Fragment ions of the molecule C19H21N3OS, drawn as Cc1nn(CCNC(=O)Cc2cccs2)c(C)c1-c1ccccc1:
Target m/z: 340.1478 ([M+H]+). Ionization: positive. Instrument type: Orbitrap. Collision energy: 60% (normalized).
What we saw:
97.0102 : 1.00 "C5H5S+"
168.0477 : 0.47 "C8H10NOS+"
173.1074 : 0.16 "C11H13N2+"
44.0492 : 0.13 "C2H6N+"
199.1232 : 0.03 "C13H15N2+"
